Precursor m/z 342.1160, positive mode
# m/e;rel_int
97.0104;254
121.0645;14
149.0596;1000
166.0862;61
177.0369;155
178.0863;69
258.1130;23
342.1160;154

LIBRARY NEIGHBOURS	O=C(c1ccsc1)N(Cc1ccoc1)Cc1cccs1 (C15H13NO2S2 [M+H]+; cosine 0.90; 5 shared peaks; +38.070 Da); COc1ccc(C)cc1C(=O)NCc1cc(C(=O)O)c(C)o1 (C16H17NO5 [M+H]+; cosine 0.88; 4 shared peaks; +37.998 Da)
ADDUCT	[M+H]+
FORMULA	C19H19NO3S
PRECURSOR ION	C19H20NO3S+
FRAGMENTS	178.0863 C10H12NO2+, 177.0369 C10H9OS+, 166.0862 C9H12NO2+, 149.0596 C9H9O2+, 97.0104 C5H5S+
GROUPS	amide, benzene ring, furan, thiophene
SMILES	CCOc1ccccc1C(=O)N(Cc1ccoc1)Cc1cccs1
INSTRUMENT	Orbitrap ID-X
COLLISION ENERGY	NCE 15%
